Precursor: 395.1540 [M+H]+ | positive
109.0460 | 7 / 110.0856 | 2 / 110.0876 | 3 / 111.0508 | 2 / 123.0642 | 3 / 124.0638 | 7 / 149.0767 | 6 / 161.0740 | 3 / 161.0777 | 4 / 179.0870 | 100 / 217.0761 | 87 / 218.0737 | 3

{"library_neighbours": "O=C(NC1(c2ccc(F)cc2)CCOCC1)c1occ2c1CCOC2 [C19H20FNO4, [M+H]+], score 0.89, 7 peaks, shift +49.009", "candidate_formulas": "C18H23FN4O3S (-1.9 ppm), C11H23N8O6P (-2.8 ppm), C17H30O6S2 (-4.2 ppm); 143 CHNOPSFCl formulas within 10 ppm", "formula": "C18H23FN4O3S", "precursor_ion": "C18H24FN4O3S+", "fragments": "179.0870 C11H12FO+; 149.0767 C10H10F+; 109.0460 C7H6F+", "diagnostic_ions": "109.0460 = fluorobenzyl", "rdbe": "9", "name": "4-({1-[4-(4-fluorophenyl)oxan-4-yl]-1H-1,2,3-triazol-4-yl}methyl)-1lambda6-thiomorpholine-1,1-dione", "smiles": "O=S1(=O)CCN(Cc2cn(C3(c4ccc(F)cc4)CCOCC3)nn2)CC1", "instrument": "Bruker timsTOF Pro 2", "collision_energy": "20 eV", "ccs": "195.6"}
